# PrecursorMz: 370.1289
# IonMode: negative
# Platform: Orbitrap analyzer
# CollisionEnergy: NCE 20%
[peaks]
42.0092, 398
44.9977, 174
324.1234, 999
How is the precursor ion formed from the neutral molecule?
[M+HCOO]-
Possible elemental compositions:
C7H19F4N7OS (-0.3 ppm), C14H20ClN5O2 (+0.4 ppm), C11H20F5NO4 (-1.7 ppm), C20H20FNS (+2.0 ppm); 24 CHNOPSFCl formulas within 5 ppm
From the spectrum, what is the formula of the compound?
C14H20ClN5O2
Proposed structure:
CCCCn1nnnc1NCc1cc(Cl)c(OC)c(OC)c1
